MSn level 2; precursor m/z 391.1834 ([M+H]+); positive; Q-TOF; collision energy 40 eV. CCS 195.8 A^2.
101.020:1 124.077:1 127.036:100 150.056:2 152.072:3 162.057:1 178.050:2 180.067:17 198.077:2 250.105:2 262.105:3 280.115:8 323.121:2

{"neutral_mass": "390.1755", "formula": "C21H24F2N2O3", "fragments": "180.067 C9H10NO3+, 127.036 C7H5F2+", "groups": "amide, benzene ring, aryl fluoride", "smiles": "O=C(c1coc(C2CCOCC2)n1)N(Cc1cc(F)ccc1F)C1CCCC1"}
